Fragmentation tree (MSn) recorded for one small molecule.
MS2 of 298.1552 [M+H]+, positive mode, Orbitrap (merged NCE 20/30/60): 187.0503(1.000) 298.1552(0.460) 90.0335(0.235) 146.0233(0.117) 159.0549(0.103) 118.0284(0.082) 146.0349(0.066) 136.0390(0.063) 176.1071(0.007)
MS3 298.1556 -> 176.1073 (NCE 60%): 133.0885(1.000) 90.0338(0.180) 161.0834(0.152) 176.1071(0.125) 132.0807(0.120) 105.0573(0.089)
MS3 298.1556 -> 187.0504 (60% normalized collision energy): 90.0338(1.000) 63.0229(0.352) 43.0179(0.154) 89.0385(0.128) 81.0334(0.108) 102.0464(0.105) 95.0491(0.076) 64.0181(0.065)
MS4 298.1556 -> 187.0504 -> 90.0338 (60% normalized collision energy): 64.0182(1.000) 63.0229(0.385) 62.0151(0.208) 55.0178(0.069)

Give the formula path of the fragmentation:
C17H20N3O2+ -(C6H6N2O)-> C11H14NO+
C17H20N3O2+ -(C7H13N)-> C10H7N2O2+ -(C4H3NO2)-> C6H4N+
Molecular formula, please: C17H19N3O2
SMILES: Cc1nnc(-c2ccc(C(=O)N3CCC(C4CC4)C3)cc2)o1
